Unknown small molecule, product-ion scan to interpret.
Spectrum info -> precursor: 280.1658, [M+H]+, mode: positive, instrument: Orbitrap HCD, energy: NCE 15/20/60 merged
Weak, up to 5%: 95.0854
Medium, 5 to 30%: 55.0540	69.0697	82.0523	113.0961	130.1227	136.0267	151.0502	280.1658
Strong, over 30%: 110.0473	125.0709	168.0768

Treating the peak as [M+H]+ leaves a neutral of 280.1658 - 1.0073 = 279.1585 Da.
Considering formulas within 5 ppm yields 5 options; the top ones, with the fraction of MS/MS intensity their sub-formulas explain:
C14H21N3O3 +0.8 ppm, 100%
C9H22ClN7O +3.9 ppm, 36%
C8H22N7O2P +4.5 ppm, 66%
With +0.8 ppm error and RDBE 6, C14H21N3O3 fits the fragments better than the alternatives.
With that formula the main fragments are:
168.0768 C7H10N3O2+, loss of C7H12O
151.0502 C7H7N2O2+, loss of C7H15NO
136.0267 C6H4N2O2+, loss of C8H18NO
130.1227 C7H16NO+, loss of C7H6N2O2
125.0709 C6H9N2O+, loss of C8H13NO2
113.0961 C7H13O+, loss of C7H9N3O2
110.0473 C5H6N2O+, loss of C9H16NO2
82.0523 C4H6N2+, loss of C10H16NO3
69.0697 C5H9+, loss of C9H13N3O3
Suggested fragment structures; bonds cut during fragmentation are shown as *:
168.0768 *NC(=O)Nc1cccnc1OC
151.0502 *C(=O)Nc1cccnc1OC
136.0267 *Oc1ncccc1NC(*)=O
130.1227 *NC1(CC)CCOCC1
Note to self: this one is O1CCC(CC)(NC(=O)Nc2cccnc2OC)CC1, C14H21N3O3.
